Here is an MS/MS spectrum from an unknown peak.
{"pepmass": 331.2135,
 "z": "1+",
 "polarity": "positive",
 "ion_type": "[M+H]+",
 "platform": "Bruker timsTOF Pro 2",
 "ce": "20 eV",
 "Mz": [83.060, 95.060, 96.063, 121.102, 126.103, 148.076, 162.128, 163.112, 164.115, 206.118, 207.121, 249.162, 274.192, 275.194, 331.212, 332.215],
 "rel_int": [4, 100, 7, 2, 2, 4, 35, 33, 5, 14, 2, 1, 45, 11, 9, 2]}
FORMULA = C18H26N4O2
SMILES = c12oc(C)cc1C(NC(=O)N(C)Cc1cnn(C)c1)CC(C)(C)C2
